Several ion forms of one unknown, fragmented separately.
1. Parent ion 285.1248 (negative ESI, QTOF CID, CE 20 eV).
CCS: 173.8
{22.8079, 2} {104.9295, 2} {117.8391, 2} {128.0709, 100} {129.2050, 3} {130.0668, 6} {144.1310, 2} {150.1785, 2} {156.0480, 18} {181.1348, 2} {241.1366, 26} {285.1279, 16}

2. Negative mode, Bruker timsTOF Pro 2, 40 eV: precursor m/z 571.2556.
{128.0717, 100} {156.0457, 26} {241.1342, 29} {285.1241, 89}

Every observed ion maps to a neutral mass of 286.1321 from 285.1248 as [M-H]-, 286.1314 from 571.2556 as [2M-H]-.
1. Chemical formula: C16H18N2O3
2. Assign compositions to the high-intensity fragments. from the [2M-H]- precursor, 285.1241 C16H17N2O3-, 241.1342 C15H17N2O-, 156.0457 C10H6NO-, 128.0717 C6H10NO2-
3. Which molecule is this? 2-{1-[2-(1H-indol-3-yl)acetyl]pyrrolidin-2-yl}acetic acid
4. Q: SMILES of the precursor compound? O=C(O)CC1CCCN1C(=O)Cc1c[nH]c2ccccc12
